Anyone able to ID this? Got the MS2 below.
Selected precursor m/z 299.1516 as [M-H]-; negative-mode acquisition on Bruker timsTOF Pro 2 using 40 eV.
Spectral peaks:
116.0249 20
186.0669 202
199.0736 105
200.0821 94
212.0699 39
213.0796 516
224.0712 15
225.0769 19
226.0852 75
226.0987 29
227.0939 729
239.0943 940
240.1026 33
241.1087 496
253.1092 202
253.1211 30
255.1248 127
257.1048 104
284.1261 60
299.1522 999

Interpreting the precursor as [M-H]- gives M = 299.1516 + 1.0073, i.e. 300.1589 Da.
27 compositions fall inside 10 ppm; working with C16H20N4O2 (+0.8 ppm; RDBE 9).
Identify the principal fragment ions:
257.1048 C13H13N4O2-, loss of C3H6
255.1248 C14H15N4O-, loss of C2H4O
253.1092 C14H13N4O-, loss of C2H6O
241.1087 C13H13N4O-, loss of C3H6O
239.0943 C13H11N4O-, loss of C3H8O
227.0939 C12H11N4O-, loss of C4H8O
213.0796 C11H9N4O-, loss of C5H10O
200.0821 C11H10N3O-, loss of C5H9NO
186.0669 C10H8N3O-, loss of C6H11NO
So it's CCc1cc(=O)[nH]c(-c2ccc(N3CCOCC3C)nc2)n1, which fits C16H20N4O2.
